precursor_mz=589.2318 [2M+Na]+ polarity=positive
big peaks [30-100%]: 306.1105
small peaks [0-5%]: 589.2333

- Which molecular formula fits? C17H17NO3
- Major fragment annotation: 306.1105 C17H17NNaO3+
- MS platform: Bruker timsTOF Pro 2
- CE: 20 eV
- CCS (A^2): 264.8
